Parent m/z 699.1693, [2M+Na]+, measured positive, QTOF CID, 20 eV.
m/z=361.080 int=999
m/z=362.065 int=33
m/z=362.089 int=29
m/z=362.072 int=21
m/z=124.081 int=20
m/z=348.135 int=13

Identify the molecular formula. C18H14N2O5
